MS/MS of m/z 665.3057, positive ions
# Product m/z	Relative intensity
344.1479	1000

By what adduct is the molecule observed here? [2M+Na]+
Composition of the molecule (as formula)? C17H23NO5
Top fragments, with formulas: 344.1479 C17H23NNaO5+
Please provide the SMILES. COCC1(C(=O)O)CCN(C(=O)C(OC)c2ccccc2)CC1
Record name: 1-(2-methoxy-2-phenylacetyl)-4-(methoxymethyl)piperidine-4-carboxylic acid
Which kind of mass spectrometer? Bruker timsTOF Pro 2
Which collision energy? 40 eV
Collision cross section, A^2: 253.1
